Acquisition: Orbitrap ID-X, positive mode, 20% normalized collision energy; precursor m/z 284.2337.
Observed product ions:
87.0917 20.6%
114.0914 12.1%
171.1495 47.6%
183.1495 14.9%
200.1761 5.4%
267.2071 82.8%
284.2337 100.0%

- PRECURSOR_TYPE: [M+H]+
- Formula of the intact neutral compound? C15H29N3O2
- Elucidated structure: CC(C)CC(=O)N1CCN(C(=O)CCCCCN)CC1
